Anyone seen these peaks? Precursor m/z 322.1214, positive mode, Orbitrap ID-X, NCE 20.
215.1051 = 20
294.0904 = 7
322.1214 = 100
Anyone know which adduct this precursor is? [M+H]+
Possible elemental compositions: C11H23F3NO2PS (+0.6 ppm), C15H19N3O3S (-1.8 ppm), C10H19F4N3O2S (+2.2 ppm); 27 CHNOPSFCl formulas within 5 ppm
What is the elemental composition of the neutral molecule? C15H19N3O3S
Detected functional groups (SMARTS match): aniline nitrogen; sulfonamide; benzene ring
Which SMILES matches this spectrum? CCCS(=O)(=O)Nc1cccc(-c2ccc(OCC)nn2)c1
Substance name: N-[3-(6-ethoxypyridazin-3-yl)phenyl]propane-1-sulfonamide
